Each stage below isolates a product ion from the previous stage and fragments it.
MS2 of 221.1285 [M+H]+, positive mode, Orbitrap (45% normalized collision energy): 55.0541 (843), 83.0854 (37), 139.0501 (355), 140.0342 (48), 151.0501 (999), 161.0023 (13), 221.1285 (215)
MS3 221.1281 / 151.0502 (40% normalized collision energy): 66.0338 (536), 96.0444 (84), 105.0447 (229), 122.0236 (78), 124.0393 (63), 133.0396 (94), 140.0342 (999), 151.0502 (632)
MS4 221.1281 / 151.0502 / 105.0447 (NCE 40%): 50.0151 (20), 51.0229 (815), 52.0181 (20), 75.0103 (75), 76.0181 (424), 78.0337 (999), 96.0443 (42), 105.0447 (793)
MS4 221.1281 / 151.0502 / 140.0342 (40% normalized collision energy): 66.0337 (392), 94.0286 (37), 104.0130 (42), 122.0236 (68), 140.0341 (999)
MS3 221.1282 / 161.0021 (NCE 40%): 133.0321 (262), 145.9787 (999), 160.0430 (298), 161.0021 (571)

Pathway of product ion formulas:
C12H17N2O2+, minus C5H10 gives C7H7N2O2+, minus CH2O2 gives C6H5N2+
1. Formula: C12H16N2O2
2. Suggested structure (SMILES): CC1CCCCN1c1cc(C(=O)O)ccn1
